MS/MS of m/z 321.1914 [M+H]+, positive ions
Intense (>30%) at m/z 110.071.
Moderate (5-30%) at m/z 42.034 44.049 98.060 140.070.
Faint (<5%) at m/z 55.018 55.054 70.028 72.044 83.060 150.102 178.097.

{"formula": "C16H24N4O3", "smiles": "Cn1cc(N2CC(C(=O)N3CCOCC3(C)C)CCC2=O)cn1", "instrument": "Orbitrap ID-X", "collision_energy": "NCE 60%"}
